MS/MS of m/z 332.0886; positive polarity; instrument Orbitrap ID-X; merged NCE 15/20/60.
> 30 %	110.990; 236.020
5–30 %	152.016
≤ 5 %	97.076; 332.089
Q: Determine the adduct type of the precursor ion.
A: [M+H]+
Q: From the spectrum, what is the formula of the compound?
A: C16H17N3OS2
Q: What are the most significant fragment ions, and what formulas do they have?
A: 236.020 C11H10NOS2+, 152.016 C7H6NOS+, 110.990 C5H3OS+
Q: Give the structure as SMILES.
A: Cc1cc(C)n(C(CNC(=O)c2cccs2)c2cccs2)n1
